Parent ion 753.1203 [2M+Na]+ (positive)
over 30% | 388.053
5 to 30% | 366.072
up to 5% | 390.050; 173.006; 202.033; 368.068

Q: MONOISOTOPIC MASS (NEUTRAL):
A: 365.0646
Q: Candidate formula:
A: C16H13F2N3O3S
Q: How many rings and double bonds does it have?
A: 11
Q: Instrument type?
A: Bruker timsTOF Pro 2
Q: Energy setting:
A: 20/40/60 eV combined
Q: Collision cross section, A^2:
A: 260.1
